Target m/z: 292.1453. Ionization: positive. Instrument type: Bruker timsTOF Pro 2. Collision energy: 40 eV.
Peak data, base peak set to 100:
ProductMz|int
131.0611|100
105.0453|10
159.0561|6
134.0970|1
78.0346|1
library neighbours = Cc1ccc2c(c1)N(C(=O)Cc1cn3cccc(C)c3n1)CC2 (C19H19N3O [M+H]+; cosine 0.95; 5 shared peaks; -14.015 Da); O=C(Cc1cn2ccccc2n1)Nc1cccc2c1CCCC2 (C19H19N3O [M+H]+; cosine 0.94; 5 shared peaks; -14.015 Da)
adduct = [M+H]+
formula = C18H17N3O
groups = amide, benzene ring, pyridine, imidazole
smiles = O=C(Cc1cn2ccccc2n1)Nc1ccc2c(c1)CCC2
